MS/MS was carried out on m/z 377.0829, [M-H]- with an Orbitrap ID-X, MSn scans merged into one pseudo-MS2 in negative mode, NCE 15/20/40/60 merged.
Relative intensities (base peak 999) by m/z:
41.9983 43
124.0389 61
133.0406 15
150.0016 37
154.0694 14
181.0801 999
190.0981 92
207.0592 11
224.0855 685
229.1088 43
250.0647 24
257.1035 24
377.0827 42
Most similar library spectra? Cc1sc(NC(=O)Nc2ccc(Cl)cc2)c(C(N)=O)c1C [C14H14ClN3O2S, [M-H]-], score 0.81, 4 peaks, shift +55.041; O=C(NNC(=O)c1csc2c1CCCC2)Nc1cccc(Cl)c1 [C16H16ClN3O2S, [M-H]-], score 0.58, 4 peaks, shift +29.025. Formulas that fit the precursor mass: C16H19N4O3PS (-3.6 ppm), C13H20ClF4N2O2P (+3.9 ppm), C17H19ClN4O2S (-4.1 ppm); 77 CHNOPSFCl formulas within 5 ppm. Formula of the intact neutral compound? C17H19ClN4O2S. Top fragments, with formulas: 224.0855 C10H14N3OS-; 181.0801 C9H13N2S-; 41.9983 CNO-. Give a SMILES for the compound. N(C(=O)Nc1ccc(Cl)cc1)c1sc2c(c1C(N)=O)CCN(CC)C2. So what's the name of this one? PROTO-1.
